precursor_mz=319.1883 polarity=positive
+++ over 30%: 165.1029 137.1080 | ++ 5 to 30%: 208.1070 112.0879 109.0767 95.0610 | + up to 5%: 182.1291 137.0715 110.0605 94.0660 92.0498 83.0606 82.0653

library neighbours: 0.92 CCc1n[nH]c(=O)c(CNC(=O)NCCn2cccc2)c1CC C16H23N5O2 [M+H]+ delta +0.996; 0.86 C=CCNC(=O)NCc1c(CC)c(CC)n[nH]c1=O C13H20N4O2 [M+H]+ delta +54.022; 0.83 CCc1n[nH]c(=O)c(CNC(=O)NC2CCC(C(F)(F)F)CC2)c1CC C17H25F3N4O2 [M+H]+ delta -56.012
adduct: [M+H]+
neutral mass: 318.1804
formula: C15H22N6O2
fragments: 208.1070 C10H14N3O2+; 165.1029 C9H13N2O+; 137.1080 C8H13N2+; 137.0715 C7H9N2O+; 112.0879 C5H10N3+; 109.0767 C6H9N2+; 95.0610 C5H7N2+; 83.0606 C4H7N2+
smiles: CCc1n[nH]c(=O)c(CNC(=O)NCc2ccnn2C)c1CC
instrument: Bruker timsTOF Pro 2
collision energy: 40 eV
ccs: 173.3
